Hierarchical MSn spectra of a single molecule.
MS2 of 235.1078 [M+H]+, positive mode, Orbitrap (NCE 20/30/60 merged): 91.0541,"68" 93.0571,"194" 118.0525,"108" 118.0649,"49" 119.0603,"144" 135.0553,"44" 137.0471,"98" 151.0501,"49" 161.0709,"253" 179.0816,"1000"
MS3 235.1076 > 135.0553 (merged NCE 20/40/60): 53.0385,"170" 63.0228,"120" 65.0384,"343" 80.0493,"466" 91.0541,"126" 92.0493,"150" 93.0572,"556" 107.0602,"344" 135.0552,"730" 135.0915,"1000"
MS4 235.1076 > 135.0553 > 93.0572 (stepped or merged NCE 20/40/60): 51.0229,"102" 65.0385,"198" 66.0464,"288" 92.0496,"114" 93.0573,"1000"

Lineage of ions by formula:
C12H15N2O3+ -(C5H8O2)-> C7H7N2O+ -(CNO)-> C6H7N+
Q: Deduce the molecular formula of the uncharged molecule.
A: C12H14N2O3
Q: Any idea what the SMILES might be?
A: CC1Nc2ccc(C(=O)O)cc2NC(=O)C1C
